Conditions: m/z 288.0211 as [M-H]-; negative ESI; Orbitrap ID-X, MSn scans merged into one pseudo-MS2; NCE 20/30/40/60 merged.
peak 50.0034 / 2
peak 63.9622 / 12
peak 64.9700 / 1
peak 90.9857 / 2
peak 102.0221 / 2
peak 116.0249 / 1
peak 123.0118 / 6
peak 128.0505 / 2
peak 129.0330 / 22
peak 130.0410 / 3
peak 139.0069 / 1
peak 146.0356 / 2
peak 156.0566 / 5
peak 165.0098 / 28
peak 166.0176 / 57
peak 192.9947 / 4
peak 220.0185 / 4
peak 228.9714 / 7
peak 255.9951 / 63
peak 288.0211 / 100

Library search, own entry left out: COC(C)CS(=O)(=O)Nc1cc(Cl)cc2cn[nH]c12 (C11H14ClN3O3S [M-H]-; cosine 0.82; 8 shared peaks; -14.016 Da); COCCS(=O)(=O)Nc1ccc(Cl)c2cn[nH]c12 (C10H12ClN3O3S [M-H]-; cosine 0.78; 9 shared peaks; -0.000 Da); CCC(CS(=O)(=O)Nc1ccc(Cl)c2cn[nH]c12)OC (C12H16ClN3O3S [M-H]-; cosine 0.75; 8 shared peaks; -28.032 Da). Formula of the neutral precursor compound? C10H12ClN3O3S. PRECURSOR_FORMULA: C10H11ClN3O3S-. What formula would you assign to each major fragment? 255.9951 C9H7ClN3O2S-; 166.0176 C7H5ClN3-; 63.9622 O2S-. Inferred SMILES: COCCS(=O)(=O)Nc1ccc2[nH]ncc2c1Cl.
